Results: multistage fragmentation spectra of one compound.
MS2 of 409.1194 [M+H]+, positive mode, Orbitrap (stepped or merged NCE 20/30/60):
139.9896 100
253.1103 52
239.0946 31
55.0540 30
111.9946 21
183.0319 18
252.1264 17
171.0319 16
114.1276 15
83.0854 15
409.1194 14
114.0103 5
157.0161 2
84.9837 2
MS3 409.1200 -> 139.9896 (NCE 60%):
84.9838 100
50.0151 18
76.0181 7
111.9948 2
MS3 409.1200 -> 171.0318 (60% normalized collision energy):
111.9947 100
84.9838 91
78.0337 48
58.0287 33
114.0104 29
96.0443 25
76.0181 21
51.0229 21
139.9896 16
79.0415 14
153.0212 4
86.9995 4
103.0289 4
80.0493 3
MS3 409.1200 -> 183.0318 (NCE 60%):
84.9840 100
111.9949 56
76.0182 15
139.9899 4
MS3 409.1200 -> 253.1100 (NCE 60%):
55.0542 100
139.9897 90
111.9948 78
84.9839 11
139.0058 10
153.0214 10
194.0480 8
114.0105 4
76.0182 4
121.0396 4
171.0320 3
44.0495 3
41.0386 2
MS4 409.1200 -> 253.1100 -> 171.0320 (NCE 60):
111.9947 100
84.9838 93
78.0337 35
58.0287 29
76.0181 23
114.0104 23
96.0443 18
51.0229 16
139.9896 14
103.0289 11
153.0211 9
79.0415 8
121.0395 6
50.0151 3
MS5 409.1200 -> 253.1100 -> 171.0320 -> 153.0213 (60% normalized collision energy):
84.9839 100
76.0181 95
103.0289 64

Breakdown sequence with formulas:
C19H23Cl2N4O2+ -(C13H20ClN3O)-> C6H3ClNO+
C19H23Cl2N4O2+ -(C12H15ClN2O)-> C7H8ClN2O+
C19H23Cl2N4O2+ -(C11H15ClN2O)-> C8H8ClN2O+
C19H23Cl2N4O2+ -(C6H5ClN2O)-> C13H18ClN2O+ -(C6H10)-> C7H8ClN2O+ -(H2O)-> C7H6ClN2+
Formula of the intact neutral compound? C19H22Cl2N4O2. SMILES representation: CC(C)CC(CN(C)C(=O)c1ccncc1Cl)NC(=O)c1ccncc1Cl.
